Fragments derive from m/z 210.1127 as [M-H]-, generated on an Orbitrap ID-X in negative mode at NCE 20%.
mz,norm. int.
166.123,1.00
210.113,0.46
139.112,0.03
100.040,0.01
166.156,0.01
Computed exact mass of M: 211.1208. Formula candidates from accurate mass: C6H18ClN5O (-0.1 ppm), C5H18N5O2P (+0.8 ppm), C9H19F2NS (-3.1 ppm), C11H17NO3 (-4.1 ppm). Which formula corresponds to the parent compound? C11H17NO3. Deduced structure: C1C(C(=O)O)CN1C(=O)C1CCCCC1. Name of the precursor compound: 1-cyclohexanecarbonylazetidine-3-carboxylic acid.
